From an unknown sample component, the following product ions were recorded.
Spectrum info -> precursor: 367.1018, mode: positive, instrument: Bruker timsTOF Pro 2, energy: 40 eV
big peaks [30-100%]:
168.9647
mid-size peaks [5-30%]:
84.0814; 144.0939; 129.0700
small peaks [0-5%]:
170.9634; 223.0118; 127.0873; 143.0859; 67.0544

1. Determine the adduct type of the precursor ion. [M+H]+
2. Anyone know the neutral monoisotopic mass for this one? 366.0943
3. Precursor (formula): C17H24BrN2O2+
4. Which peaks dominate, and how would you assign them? 168.9647 C7H6Br+, 144.0939 C11H12+, 84.0814 C5H10N+
5. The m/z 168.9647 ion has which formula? C7H6Br+
6. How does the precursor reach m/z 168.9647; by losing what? C10H18N2O2
7. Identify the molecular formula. C17H23BrN2O2
8. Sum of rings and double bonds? 7
9. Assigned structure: C1CC(C(NC(=O)N2CCC(C)(O)C2)c2ccc(Br)cc2)C1
